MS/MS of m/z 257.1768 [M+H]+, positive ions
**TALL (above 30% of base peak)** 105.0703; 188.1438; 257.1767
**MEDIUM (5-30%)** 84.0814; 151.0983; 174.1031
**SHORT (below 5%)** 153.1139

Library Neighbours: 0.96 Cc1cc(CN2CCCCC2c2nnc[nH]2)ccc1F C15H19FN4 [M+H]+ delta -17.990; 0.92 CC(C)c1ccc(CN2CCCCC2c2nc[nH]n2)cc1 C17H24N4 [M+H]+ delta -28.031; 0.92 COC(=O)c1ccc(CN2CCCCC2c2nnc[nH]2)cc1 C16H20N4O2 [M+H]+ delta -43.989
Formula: C15H20N4
Diagnostic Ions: 84.0814 = tetrahydropyridinium (piperidine type)
Smiles: Cc1ccccc1CN1CCCCC1c1nc[nH]n1
Instrument: Bruker timsTOF Pro 2
Collision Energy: 20 eV
Ccs: 159.2
